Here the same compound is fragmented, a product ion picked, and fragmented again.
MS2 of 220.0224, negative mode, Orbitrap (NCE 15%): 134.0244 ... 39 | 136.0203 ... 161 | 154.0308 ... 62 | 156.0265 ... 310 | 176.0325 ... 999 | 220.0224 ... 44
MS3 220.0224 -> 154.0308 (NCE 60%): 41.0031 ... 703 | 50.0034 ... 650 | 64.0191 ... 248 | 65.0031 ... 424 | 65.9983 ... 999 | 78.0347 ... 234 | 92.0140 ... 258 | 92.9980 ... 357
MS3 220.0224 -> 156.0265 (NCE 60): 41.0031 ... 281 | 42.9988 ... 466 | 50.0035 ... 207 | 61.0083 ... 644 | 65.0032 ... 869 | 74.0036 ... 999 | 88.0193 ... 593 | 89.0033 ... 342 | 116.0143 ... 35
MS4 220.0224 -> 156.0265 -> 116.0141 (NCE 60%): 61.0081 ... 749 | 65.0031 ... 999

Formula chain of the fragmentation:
C8H5F3NO3- -(CF2O)-> C7H5FNO2-
C8H5F3NO3- -(CHFO2)-> C7H4F2NO- -(F2H2)-> C7H2NO-
1. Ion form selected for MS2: [M-H]-
2. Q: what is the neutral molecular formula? C8H6F3NO3
3. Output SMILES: O=C(O)c1cccn(CC(F)(F)F)c1=O
